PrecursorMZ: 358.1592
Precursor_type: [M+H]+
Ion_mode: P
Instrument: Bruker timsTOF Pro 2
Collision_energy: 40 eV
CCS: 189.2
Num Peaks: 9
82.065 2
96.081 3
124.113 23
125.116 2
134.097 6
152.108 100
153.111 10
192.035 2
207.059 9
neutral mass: 357.1511
precursor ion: C19H24N3O2S+
formula: C19H23N3O2S
name: 1-cyclopropyl-N-[4-(2-methoxyphenyl)-1,3-thiazol-2-yl]piperidine-4-carboxamide
smiles: COc1ccccc1-c1csc(NC(=O)C2CCN(C3CC3)CC2)n1
